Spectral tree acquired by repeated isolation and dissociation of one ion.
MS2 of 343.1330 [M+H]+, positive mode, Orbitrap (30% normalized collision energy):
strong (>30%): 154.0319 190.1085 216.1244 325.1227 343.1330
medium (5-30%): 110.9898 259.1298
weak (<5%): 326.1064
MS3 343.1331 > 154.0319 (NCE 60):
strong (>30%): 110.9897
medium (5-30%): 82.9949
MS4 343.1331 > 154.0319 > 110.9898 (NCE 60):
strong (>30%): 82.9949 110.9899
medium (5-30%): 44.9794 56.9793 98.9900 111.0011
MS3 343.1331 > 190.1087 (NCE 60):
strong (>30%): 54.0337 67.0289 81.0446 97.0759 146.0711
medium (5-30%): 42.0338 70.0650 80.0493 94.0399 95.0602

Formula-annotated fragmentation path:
C16H19N6OS+ -(C9H11N5)-> C7H8NOS+ -(C2H5N)-> C5H3OS+
C16H19N6OS+ -(C7H7NOS)-> C9H12N5+
Formula: C16H18N6OS
Smiles: Cc1cc(C)n(-c2ccc(NCCNC(=O)c3cccs3)nn2)n1
